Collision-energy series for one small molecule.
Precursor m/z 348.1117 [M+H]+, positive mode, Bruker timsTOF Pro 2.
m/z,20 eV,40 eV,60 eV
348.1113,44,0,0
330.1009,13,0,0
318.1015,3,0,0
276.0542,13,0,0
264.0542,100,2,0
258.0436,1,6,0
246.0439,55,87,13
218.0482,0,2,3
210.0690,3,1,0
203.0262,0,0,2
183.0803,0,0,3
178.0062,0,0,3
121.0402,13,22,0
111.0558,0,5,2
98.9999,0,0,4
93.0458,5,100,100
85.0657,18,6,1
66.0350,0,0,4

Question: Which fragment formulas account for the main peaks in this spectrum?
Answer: 330.1009 C17H17ClN3O2+; 276.0542 C13H11ClN3O2+; 264.0542 C12H11ClN3O2+; 246.0439 C12H9ClN3O+; 121.0402 C6H5N2O+; 85.0657 C5H9O+
Question: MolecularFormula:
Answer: C17H18ClN3O3
Question: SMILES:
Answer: Clc1ccc(OCC2CCOC2)c(NC(=O)c2cnc(C)cn2)c1
